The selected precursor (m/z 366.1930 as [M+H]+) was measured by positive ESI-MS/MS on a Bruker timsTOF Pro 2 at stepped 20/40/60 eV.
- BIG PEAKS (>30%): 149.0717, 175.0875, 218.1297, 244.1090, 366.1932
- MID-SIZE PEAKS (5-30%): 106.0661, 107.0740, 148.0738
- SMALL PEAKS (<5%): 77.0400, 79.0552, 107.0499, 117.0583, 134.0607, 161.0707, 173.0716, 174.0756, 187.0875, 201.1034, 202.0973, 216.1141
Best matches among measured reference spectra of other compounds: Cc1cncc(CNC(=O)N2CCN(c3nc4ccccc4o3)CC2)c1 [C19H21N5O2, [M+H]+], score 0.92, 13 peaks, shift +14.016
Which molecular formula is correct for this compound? C20H23N5O2
Formula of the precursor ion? C20H24N5O2+
Fragment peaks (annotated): 244.1090 C13H14N3O2+, 218.1297 C12H16N3O+, 175.0875 C10H11N2O+, 149.0717 C8H9N2O+, 107.0740 C7H9N+, 106.0661 C7H8N+
Which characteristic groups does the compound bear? urea, benzene ring, pyridine, piperazine
Annotation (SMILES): Cc1cncc(CNC(=O)N2CCN(c3nc4cc(C)ccc4o3)CC2)c1
Library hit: 4-(5-methyl-1,3-benzoxazol-2-yl)-N-[(5-methylpyridin-3-yl)methyl]piperazine-1-carboxamide
